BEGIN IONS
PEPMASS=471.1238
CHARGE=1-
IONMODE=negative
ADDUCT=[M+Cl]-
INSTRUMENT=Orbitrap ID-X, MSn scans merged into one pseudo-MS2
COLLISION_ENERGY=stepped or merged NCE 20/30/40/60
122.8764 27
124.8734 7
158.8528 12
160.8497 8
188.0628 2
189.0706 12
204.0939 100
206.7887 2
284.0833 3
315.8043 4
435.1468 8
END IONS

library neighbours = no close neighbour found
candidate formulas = C19H26ClN6O2P (+0.1 ppm), C23H21FN4O4 (-0.7 ppm), C12H26F2N6O7S (-1.8 ppm); 111 CHNOPSFCl formulas within 5 ppm
formula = C23H21FN4O4
smiles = CCc1c(-c2ccc(F)cc2)nn2c1NC(=O)C2CC(=O)Nc1ccccc1C(=O)OC
